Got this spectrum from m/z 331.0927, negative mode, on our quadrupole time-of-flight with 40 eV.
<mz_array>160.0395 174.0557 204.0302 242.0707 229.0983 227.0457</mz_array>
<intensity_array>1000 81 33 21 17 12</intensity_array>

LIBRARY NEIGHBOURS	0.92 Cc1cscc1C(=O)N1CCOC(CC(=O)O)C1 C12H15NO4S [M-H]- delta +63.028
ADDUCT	[M-H]-
CANDIDATE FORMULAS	C16H16N2O6 (-2.6 ppm), C9H22ClFN6S2 (-6.1 ppm), C18H18FO3P (+6.7 ppm); 76 CHNOPSFCl formulas within 10 ppm
FORMULA	C16H16N2O6
FRAGMENTS	174.0557 C10H8NO2-, 160.0395 C9H6NO2-
SMILES	O=C(c1ccc2c(c1)C(=O)N(C)C2=O)N1CCOC(CC(=O)O)C1
